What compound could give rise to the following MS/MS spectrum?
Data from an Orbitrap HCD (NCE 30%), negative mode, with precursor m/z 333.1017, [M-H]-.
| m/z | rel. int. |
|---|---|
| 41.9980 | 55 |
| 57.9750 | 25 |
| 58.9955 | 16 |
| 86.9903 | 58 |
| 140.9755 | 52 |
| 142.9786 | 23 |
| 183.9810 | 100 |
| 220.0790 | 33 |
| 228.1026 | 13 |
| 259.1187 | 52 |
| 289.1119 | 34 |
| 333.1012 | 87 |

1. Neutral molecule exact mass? 334.1100
2. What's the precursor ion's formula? C15H17N4O3S-
3. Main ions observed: 289.1119 C14H17N4OS-; 220.0790 C12H14NOS-; 183.9810 C5H2N3O3S-; 142.9786 C3HN3O2S-; 140.9755 C4HN2O2S-; 58.9955 C2H3S-; 57.9750 CNS-; 41.9980 CNO-
4. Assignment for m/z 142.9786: C3HN3O2S-
5. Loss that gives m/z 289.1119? CO2
6. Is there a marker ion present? 41.9980 = cyanate
7. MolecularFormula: C15H18N4O3S
8. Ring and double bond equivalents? 9
9. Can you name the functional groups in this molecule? amide; thioether; benzene ring
10. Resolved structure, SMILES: [nH]1c(=O)[nH]nc(SCC(=O)Nc2ccc(CCCC)cc2)c1=O
